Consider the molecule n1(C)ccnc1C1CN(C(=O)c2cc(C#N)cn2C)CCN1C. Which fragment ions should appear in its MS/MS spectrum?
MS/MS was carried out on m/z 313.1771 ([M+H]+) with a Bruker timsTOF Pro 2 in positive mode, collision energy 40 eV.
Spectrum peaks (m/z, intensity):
short: 105.0452 [C6H5N2+] 200.0799 216.1012 [C11H12N4O+]
medium: 231.1242 [C12H15N4O+]
tall: 83.0604 [C4H7N2+] 97.0764 [C5H9N2+] 98.0841 [C5H10N2+] 133.0403 [C7H5N2O+]
CCS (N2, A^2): 175.8
